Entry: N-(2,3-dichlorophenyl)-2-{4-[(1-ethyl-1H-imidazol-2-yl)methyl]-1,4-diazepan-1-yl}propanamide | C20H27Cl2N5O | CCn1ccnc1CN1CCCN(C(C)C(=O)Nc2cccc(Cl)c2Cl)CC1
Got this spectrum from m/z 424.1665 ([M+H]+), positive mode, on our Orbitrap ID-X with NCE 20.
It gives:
TALL (above 30% of base peak): 424.1661 328.0980 109.0759
MEDIUM (5-30%): 235.1919
SHORT (below 5%): 254.0132 139.1230 112.0995
